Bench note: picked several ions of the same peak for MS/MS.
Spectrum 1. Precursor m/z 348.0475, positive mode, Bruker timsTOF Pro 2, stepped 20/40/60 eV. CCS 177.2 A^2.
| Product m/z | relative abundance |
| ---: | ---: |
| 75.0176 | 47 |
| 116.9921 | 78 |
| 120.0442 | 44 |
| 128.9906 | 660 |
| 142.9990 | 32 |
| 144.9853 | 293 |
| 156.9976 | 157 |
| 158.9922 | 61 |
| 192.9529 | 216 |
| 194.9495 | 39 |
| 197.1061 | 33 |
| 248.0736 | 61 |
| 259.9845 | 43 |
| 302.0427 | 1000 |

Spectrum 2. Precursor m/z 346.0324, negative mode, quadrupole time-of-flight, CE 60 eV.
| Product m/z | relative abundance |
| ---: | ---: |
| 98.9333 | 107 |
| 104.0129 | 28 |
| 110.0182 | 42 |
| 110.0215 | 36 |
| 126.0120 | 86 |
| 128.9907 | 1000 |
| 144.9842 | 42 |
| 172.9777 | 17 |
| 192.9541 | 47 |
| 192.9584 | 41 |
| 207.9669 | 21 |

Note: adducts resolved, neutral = 347.0402 from 348.0475 as [M+H]+, 347.0397 from 346.0324 as [M-H]-.
- Which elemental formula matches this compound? C14H15ClFNO4S
- MS2 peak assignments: from the [M+H]+ precursor, 302.0427 C13H14ClFNO2S+, 248.0736 C13H14NO2S+, 192.9529 C6H3ClFO2S+, 128.9906 C6H3ClF+, 120.0442 C7H6NO+
- Putative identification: 2-(2-chloro-4-fluorobenzenesulfonyl)-octahydrocyclopenta[c]pyrrole-1-carboxylic acid
- Compound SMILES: O=C(O)C1C2CCCC2CN1S(=O)(=O)c1ccc(F)cc1Cl
